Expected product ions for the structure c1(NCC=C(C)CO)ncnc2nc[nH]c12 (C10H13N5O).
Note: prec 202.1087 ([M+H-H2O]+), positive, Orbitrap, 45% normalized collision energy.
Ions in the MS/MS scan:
M/Z,int (%),annotation
62.0597,42.8,
67.0538,50.2,C5H7+
102.0909,100.0,
185.0819,50.9,C10H9N4+
